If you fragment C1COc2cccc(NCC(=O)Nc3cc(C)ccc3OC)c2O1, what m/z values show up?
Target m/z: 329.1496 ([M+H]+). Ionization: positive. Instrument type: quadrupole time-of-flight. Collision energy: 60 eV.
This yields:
(65.039, 115) "C5H5+"
(77.039, 48) "C6H5+"
(80.050, 58) "C5H6N+"
(81.034, 234) "C5H5O+"
(92.050, 59) "C6H6N+"
(93.034, 94) "C6H5O+"
(107.049, 70) "C7H7O+"
(108.045, 51) "C6H6NO+"
(109.029, 428) "C6H5O2+"
(120.044, 56) "C7H6NO+"
(121.053, 51) "C7H7NO+"
(123.068, 45) "C7H9NO+"
(136.040, 1000) "C7H6NO2+"
(164.071, 665) "C9H10NO2+"
